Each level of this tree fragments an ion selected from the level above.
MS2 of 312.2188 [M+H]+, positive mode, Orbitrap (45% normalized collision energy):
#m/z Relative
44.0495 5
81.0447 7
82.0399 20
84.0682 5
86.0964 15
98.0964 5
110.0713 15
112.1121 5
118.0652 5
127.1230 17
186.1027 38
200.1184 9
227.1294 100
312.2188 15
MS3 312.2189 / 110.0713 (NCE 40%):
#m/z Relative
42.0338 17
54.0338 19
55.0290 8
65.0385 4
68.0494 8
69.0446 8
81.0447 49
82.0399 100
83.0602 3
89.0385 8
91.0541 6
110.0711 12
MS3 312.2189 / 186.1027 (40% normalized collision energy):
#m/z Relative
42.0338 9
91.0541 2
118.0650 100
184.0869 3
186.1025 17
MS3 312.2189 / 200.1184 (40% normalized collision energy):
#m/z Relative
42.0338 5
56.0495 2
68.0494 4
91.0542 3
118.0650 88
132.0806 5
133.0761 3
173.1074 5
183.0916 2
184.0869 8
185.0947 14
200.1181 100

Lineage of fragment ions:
C18H26N5+, minus C7H14N2 gives C11H12N3+
Determine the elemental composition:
C18H25N5
Structure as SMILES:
CCCN1CCN(c2nc(-c3cccc(C)c3)nnc2C)CC1
